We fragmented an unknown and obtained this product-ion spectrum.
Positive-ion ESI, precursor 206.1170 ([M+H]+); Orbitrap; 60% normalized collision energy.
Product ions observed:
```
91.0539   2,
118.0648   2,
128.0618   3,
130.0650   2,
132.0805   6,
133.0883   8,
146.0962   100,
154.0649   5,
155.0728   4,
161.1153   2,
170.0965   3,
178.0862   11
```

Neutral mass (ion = [M+H]+): 206.1170 - 1.0073 = 205.1097 Da.
3 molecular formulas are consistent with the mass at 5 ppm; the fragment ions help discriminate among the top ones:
C7H16ClN5 +1.5 ppm, 0%
C12H15NO2 -2.7 ppm, 91%
C5H12FN7O +4.8 ppm, 83%
The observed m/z 178.0862 matches C10H12NO2+, which is contained in C12H15NO2 and absent from C5H12FN7O.
Fragments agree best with C12H15NO2, which has 6 rings plus double bonds and a -2.7 ppm error.
Product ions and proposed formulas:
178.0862 C10H12NO2+, loss of ethylene (C2H4)
155.0728 C11H9N+, loss of CH7O2
154.0649 C11H8N+, loss of CH8O2
146.0962 C10H12N+, loss of acetic acid (C2H4O2)
133.0883 C9H11N+, loss of C3H5O2
132.0805 C9H10N+, loss of C3H6O2
Substructures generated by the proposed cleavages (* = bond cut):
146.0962 *c1ccc2c(c1)CCCN2C
133.0883 *c1ccc2c(c1)CCCN2*
132.0805 *c1ccc2c(c1)CCCN2*
Annotation: C1CCN(C)c2ccc(CC(=O)O)cc21, C12H15NO2
